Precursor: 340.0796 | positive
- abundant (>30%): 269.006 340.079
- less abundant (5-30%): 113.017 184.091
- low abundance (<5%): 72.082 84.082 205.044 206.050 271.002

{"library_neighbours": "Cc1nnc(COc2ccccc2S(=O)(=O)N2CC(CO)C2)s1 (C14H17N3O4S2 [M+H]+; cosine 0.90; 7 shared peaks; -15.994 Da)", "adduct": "[M+H]+", "formula": "C14H17N3O3S2", "fragments": "269.006 C10H9N2O3S2+, 206.050 C10H10N2OS+, 205.044 C10H9N2OS+, 113.017 C4H5N2S+", "neutral_losses": "C4H9N (pyrrolidine) to 269.006", "smiles": "Cc1nnc(COc2ccccc2S(=O)(=O)N2CCCC2)s1", "instrument": "Bruker timsTOF Pro 2", "collision_energy": "20 eV"}
